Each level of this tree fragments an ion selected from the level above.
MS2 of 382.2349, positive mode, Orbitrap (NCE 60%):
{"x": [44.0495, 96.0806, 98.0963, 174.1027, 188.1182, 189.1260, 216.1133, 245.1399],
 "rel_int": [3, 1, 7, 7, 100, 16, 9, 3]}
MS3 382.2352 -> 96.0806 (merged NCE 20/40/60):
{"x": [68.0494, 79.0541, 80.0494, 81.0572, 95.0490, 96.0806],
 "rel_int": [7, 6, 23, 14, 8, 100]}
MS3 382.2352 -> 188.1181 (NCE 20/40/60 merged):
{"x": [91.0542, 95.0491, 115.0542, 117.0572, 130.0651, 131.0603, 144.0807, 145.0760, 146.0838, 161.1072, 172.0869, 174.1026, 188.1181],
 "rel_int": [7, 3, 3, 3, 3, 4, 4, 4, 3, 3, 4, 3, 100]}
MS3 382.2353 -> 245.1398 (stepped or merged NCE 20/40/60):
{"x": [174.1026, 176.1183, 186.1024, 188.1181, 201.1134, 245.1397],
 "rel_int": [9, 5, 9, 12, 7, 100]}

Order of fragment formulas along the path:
C20H28N7O+ -(C14H18N6O)-> C6H10N+
C20H28N7O+ -(C9H14N4O)-> C11H14N3+
C20H28N7O+ -(C7H11N3)-> C13H17N4O+
1. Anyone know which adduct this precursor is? [M+H]+
2. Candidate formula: C20H27N7O
3. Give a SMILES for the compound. Cc1nc2c(c(C)nn2C)c(C)c1CC(=O)N1CCCC(Cn2ccnn2)C1
